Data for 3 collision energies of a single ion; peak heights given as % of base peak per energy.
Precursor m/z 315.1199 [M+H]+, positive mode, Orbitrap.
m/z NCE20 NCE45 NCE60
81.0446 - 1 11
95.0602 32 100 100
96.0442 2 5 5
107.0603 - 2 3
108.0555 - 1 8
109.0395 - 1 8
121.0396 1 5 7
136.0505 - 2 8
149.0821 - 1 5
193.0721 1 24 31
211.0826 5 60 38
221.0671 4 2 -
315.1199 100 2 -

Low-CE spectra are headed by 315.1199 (C14H15N6O3+); high-CE spectra are headed by 95.0602 (C5H7N2+).
- Peak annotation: 193.0721 C8H9N4O2+, 95.0602 C5H7N2+
- Identify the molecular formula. C14H14N6O3
- Proposed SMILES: Cn1c(=O)c2c(ncn2CC(=O)Nc2ccncc2)n(C)c1=O
